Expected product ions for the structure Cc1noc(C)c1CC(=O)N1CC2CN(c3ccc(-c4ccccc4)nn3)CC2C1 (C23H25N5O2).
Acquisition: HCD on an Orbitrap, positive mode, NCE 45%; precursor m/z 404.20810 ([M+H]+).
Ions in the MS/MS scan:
MAJOR, > 30 %: 267.16022 404.20737
MODERATE, 5–30 %: 110.05987 138.05481 157.07581 222.10251
MINOR, ≤ 5 %: 184.08667 200.11815
